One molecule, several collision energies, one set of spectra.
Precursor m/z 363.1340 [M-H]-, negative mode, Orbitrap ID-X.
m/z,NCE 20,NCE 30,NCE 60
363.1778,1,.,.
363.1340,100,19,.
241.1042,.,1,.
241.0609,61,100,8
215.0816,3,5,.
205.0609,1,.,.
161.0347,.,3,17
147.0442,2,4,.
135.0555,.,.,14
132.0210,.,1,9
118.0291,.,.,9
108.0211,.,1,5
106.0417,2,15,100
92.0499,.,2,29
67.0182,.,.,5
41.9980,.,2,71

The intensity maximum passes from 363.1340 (C21H19N2O4-) at low energy to 106.0417 (C7H6O-) at high energy.
1. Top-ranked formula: C21H20N2O4
2. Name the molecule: N-(2-furylmethyl)-3-{[(4-methoxyphenyl)acetyl]amino}benzamide
3. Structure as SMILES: COc1ccc(CC(=O)Nc2cccc(C(=O)NCc3ccco3)c2)cc1
